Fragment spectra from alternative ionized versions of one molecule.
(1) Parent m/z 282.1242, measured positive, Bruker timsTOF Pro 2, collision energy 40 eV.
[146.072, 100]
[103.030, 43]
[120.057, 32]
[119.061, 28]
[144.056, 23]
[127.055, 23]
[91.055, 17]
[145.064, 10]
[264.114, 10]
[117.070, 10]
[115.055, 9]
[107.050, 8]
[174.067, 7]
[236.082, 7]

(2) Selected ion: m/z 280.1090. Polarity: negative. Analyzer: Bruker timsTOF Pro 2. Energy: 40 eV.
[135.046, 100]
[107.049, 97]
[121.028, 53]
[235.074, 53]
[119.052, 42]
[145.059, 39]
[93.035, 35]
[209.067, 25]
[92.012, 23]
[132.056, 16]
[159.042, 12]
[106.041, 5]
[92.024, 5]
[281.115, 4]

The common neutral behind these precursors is 281.1169 from 282.1242 as [M+H]+, 281.1163 from 280.1090 as [M-H]-.
Q: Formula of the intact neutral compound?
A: C16H15N3O2
Q: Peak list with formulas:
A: from the [M-H]- precursor, 135.046 C8H7O2-; 121.028 C7H5O2-; 119.052 C8H7O-; 107.049 C7H7O-; 93.035 C6H5O-
Q: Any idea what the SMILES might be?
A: c1(C#N)cccc(N2CCOC(c3cccc(O)c3)C2)n1
